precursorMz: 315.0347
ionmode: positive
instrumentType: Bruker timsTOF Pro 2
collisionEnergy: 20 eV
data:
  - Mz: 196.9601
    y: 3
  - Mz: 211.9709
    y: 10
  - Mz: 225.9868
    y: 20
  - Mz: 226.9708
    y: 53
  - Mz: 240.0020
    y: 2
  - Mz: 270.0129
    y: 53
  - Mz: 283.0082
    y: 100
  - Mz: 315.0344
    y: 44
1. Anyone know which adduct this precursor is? [M+H]+
2. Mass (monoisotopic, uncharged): 314.0266
3. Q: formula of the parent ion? C12H16BrN2O3+
4. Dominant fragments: 283.0082 C11H12BrN2O2+; 270.0129 C11H13BrNO2+; 226.9708 C9H8BrO2+; 225.9868 C9H9BrNO+; 211.9709 C8H7BrNO+
5. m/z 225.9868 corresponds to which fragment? C9H9BrNO+
6. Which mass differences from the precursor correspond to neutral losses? CH4O (methanol) to 283.0082; CH3NO (formamide (or NH3 + CO)) to 270.0129
7. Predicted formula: C12H15BrN2O3
8. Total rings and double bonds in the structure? 6
9. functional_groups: ester; amide; methoxy; tertiary amine; benzene ring; aryl bromide
10. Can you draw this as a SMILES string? O=C(OC)c1ccc(Br)cc1CN(C)CC(N)=O
